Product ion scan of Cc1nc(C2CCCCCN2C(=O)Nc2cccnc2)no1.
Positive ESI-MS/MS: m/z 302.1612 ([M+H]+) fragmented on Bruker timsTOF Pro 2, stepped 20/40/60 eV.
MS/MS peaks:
high (above 30% of base peak): 98.097 121.041
mid (5-30%): 166.098 182.129 208.109 302.162
low (below 5%): 78.035 93.047 123.093
Collision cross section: 174.6
